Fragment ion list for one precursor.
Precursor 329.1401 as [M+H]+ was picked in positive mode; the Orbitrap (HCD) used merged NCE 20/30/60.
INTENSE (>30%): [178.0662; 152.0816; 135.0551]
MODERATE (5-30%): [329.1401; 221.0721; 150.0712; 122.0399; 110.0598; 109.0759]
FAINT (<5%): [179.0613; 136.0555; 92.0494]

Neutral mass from [M+H]+: 329.1401 - 1.0073 = 328.1328 Da.
Taking C17H17FN4O2 from the 28 candidates at 5 ppm (-2.2 ppm error, RDBE 11).
Explained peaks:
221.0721 C11H10FN2O2+, loss of C6H8N2
178.0662 C10H9FNO+, loss of C7H9N3O
152.0816 C7H10N3O+, loss of C10H8FNO
150.0712 C9H9FN+, loss of C8H9N3O2
135.0551 C7H7N2O+, loss of C10H11FN2O
122.0399 C7H5FN+, loss of C10H13N3O2
109.0759 C6H9N2+, loss of C11H9FN2O2
Conclusion: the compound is Cc1cccnc1NC(=O)NC1CC(=O)N(c2cccc(F)c2)C1, formula C17H17FN4O2.
